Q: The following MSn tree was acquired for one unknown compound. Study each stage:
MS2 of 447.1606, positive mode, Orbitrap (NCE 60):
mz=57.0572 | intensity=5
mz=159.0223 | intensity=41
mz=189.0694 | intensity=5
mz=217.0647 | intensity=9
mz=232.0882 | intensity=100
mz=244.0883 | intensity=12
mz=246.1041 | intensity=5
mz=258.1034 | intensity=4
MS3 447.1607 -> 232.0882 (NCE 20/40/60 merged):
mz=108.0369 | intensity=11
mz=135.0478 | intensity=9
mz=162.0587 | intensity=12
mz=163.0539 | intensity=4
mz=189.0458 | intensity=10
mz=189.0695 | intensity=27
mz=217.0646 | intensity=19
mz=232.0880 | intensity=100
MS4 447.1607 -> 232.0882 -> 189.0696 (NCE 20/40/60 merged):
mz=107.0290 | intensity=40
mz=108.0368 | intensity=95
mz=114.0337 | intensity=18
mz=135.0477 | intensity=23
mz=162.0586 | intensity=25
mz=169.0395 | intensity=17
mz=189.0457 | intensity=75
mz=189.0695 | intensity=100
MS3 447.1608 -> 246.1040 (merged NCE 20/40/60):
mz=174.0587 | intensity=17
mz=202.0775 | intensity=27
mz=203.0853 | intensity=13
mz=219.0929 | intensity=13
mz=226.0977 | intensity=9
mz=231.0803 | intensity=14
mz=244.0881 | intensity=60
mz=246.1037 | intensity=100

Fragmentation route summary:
C20H24FN6O3S+ -(C8H13N3O2S)-> C12H11FN3O+ -(C2H3O)-> C10H8FN3+
C20H24FN6O3S+ -(C7H11N3O2S)-> C13H13FN3O+
ADDUCT: [M+H]+
FORMULA: C20H23FN6O3S
SMILES: COc1ccc(-c2ncnc(N3CC(N(C)S(=O)(=O)c4c(C)n[nH]c4C)C3)c2F)cc1
